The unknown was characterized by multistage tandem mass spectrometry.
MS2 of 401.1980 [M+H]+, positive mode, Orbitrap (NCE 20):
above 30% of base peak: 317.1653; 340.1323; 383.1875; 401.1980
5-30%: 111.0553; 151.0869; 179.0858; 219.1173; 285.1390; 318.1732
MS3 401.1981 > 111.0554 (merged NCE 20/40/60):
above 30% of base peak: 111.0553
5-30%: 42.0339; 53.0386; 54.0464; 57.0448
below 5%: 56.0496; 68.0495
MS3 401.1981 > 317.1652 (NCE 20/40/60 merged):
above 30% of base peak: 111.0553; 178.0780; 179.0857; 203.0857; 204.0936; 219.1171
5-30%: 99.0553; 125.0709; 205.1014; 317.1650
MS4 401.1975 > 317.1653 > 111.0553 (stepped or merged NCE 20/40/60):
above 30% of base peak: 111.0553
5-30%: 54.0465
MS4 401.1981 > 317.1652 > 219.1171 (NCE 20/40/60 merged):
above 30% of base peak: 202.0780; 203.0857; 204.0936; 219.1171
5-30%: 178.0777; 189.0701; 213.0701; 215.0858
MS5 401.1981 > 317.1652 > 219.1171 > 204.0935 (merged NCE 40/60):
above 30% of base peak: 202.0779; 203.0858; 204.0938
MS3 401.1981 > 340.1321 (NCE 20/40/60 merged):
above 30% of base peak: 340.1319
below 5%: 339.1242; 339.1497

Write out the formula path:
C24H25N4O2+ -(C3H4N2O)-> C21H21N2O+ -(C4H6N2O)-> C17H15+ -(CH3)-> C16H12+
C24H25N4O2+ -(CH7N3)-> C23H18NO2+
Question: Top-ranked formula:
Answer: C24H24N4O2
Question: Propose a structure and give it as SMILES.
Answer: Cc1[nH]nc2c1C(c1cc(CO)cc(-c3ccccc3)c1)(C(C)C)C(C#N)=C(N)O2
Question: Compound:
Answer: SHIN1
